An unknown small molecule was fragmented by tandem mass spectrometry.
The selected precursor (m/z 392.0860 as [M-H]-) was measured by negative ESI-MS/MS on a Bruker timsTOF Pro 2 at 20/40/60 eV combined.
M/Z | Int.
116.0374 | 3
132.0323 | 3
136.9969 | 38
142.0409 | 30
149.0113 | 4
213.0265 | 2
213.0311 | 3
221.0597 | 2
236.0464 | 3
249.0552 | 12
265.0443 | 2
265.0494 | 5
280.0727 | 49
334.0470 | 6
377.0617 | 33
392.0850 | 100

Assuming [M-H]-, what neutral mass results? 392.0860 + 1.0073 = 393.0933 Da.
166 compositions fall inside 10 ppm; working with C18H14F3N3O4 (-0.9 ppm; RDBE 12).
So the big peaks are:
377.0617 C17H10F3N3O4-, loss of a methyl radical (CH3)
334.0470 C15H7F3N3O3-, loss of C3H6O
280.0727 C15H10N3O3-, loss of C3H3F3O
142.0409 C8H4N3-, loss of C10H9F3O4
136.9969 C3F3N2O-, loss of C15H13NO3
Suggested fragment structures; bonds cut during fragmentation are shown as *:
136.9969 *c1noc(C(F)(F)F)n1
The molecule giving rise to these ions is COc1ccc(NC(=O)c2ccc(-c3noc(C(F)(F)F)n3)cc2)c(OC)c1 (C18H14F3N3O4).
